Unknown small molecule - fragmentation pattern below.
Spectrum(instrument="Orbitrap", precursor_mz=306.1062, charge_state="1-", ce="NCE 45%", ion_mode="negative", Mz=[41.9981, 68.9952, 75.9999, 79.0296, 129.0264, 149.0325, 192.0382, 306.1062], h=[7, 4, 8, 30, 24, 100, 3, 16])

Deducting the [M-H]- adduct from the precursor gives 306.1062 + 1.0073 = 307.1135 Da.
Exam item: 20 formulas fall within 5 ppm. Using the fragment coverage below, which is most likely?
C10H21N5O2S2 -0.6 ppm, 93%
C8H15F2N9S -1.4 ppm, 92%
C10H13N9O3 -2.1 ppm, 79%
C12H16F3N3O3 -2.9 ppm, 100%
C13H20F2NO3P -4.6 ppm, 80%
Assigning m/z 68.9952 as CF3- works for C12H16F3N3O3; the same peak has no subformula in C10H21N5O2S2.
Result: C12H16F3N3O3 explains the most MS/MS signal at -2.9 ppm, RDBE 5.
Which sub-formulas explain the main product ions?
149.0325 C5H4F3N2-, loss of C7H11NO3
129.0264 C5H3F2N2-, loss of C7H12FNO3
79.0296 C4H3N2-, loss of C8H12F3NO3
68.9952 CF3-, loss of C11H15N3O3
41.9981 CNO-, loss of C11H15F3N2O2; cyanate
Conclusion: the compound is Cc1c(C(=O)NC2(CCO)CCOC2)n[nH]c1C(F)(F)F, formula C12H16F3N3O3.
